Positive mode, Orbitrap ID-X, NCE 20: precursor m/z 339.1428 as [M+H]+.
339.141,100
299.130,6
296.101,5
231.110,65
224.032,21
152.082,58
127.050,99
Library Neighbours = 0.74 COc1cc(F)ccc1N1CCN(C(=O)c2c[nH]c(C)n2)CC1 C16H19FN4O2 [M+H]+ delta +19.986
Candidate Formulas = C16H17F3N4O (+0.2 ppm), C18H21ClF2N2 (-1.8 ppm), C15H24F2O4S (-2.4 ppm), C13H27ClN4S2 (-3.1 ppm); 30 CHNOPSFCl formulas within 5 ppm
Formula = C16H17F3N4O
Smiles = Cc1ncc(C(=O)N2CCN(c3cccc(C(F)(F)F)c3)CC2)[nH]1
